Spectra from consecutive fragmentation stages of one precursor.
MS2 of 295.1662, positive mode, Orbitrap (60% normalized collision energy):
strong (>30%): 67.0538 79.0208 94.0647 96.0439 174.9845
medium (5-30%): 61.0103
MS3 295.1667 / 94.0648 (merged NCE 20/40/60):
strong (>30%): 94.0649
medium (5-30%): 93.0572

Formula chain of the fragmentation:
C16H19N6+, minus C10H11N5 gives C6H8N+
Precursor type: [M+H-H2O]+. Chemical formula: C16H20N6O. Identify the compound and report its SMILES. Cc1nn(C)c(C)c1-c1cc(C(=O)NCCn2cccc2)[nH]n1.
